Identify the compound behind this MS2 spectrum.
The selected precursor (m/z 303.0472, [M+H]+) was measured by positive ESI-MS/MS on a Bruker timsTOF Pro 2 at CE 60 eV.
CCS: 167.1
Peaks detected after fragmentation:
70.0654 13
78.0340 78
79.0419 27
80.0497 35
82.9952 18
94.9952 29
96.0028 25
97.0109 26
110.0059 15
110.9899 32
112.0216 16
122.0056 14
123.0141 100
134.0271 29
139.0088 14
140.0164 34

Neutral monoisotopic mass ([M+H]+): 303.0472 - 1.0073 = 302.0399 Da
Entry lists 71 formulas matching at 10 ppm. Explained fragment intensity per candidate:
C9H8F2N6O2S +0.6 ppm, 100%
C11H14N2O4S2 +1.4 ppm, 100%
C12H7FN6OS +4.4 ppm, 100%
C11H9ClF2N4O2 +5.7 ppm, 100%
Equal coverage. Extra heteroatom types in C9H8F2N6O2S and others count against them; C11H14N2O4S2 stands (+1.4 ppm, RDBE 6).
Reading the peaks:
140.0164 C6H6NOS+, loss of C5H9NO3S
134.0271 C4H8NO2S+, loss of C7H7NO2S
123.0141 C6H5NS+, loss of C5H10NO4S
112.0216 C5H6NS+, loss of C6H9NO4S
110.0059 C5H4NS+, loss of C6H11NO4S
94.9952 C5H3S+, loss of C6H12N2O4S
80.0497 C5H6N+, loss of C6H9NO4S2
79.0419 C5H5N+, loss of C6H10NO4S2
78.0340 C5H4N+, loss of C6H11NO4S2
Conclusion: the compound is O=C(O)CSc1ccc(S(=O)(=O)N2CCCC2)cn1, formula C11H14N2O4S2.
